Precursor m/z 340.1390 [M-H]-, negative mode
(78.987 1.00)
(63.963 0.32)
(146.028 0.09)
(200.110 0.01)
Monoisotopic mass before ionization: 341.1461
From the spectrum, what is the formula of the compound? C17H24FNO3S
What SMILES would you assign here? CC(CS(C)(=O)=O)C(=O)NC(c1ccccc1F)C1CCCC1
Which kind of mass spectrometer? Bruker timsTOF Pro 2
Which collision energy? 40 eV
CCS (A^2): 179.0
